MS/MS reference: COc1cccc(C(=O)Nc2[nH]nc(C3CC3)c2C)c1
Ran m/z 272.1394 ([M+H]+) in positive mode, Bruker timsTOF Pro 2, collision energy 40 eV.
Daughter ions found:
Abundant, > 30 %: m/z 77.039; 107.049; 135.045; 254.129
Less abundant, 5–30 %: m/z 92.026; 210.101; 211.107; 239.105
